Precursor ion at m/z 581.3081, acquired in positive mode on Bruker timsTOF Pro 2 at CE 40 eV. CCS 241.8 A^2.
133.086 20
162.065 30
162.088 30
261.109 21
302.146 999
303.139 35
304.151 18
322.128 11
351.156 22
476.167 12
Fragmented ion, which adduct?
[2M+Na]+
Neutral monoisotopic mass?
279.1583
Formula:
C14H21N3O3
Exercise: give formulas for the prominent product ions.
162.065 C6H9N3NaO+
Enter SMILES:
CCn1cc(C(=O)NC2CCCCCC2C(=O)O)cn1
